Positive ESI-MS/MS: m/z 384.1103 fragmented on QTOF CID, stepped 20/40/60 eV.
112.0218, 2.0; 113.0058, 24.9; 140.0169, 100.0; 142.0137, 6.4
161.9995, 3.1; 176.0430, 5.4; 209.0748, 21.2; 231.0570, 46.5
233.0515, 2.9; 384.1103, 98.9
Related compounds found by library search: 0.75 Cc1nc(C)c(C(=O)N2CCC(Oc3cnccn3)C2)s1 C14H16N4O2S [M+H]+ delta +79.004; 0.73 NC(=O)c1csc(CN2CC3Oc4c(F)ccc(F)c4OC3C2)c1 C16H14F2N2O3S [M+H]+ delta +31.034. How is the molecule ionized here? [M+Na]+. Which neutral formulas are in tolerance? C10H18F3N5O6 (+0.4 ppm), C16H19N5O3S (+0.6 ppm), C18H20ClF4N (-2.7 ppm), C17H12FN9 (+3.1 ppm), C9H22ClFN7O3P (+4.6 ppm); 86 CHNOPSFCl formulas within 10 ppm. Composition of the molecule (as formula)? C16H19N5O3S. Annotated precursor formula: C16H19N5NaO3S+. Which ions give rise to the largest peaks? 231.0570 C10H12N2NaOS+; 209.0748 C10H13N2OS+; 176.0430 C6H7N3NaO2+; 161.9995 C6H5NNaOS+; 140.0169 C6H6NOS+; 113.0058 C5H5OS+. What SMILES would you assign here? NC(=O)c1csc(CN2CCCC2c2nc(C(=O)NC3CC3)no2)c1.
